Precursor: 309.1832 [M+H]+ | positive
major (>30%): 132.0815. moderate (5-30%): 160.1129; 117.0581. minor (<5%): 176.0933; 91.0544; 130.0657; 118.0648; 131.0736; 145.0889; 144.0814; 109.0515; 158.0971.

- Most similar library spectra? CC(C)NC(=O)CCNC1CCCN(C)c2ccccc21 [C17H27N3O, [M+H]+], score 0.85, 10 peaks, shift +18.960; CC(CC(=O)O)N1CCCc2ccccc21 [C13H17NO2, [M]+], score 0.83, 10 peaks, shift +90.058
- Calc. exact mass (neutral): 308.1749
- Formulas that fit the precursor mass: C16H24F4O (-1.3 ppm), C17H20N6 (+3.2 ppm), C13H28N2O4S (-3.4 ppm), C15H30Cl2N2 (-8.7 ppm); 23 CHNOPSFCl formulas within 10 ppm
- Top-ranked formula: C17H20N6
- Rings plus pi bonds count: 11
- Functional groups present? aniline nitrogen; benzene ring; pyrimidine
- SMILES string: Cc1cc(NCCN2CCCc3ccccc32)n2ncnc2n1
- Name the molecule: 5-methyl-N-[2-(1,2,3,4-tetrahydroquinolin-1-yl)ethyl]-[1,2,4]triazolo[1,5-a]pyrimidin-7-amine
- Instrument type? Bruker timsTOF Pro 2
- Collision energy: 40 eV
- Collision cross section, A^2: 167.1
